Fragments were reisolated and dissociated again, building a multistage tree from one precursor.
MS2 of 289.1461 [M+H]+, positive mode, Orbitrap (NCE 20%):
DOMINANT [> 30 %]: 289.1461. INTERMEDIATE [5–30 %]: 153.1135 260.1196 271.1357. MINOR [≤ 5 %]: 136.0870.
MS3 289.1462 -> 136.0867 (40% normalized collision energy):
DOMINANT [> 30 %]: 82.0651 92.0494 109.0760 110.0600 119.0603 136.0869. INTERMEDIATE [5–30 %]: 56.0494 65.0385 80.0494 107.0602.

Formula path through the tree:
C15H18FN4O+ -(C8H8FNO)-> C7H10N3+
Question: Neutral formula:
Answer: C15H17FN4O
Question: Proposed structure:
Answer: O=C(Cc1cccc(F)c1)Nc1cn[nH]c1C1CCNC1
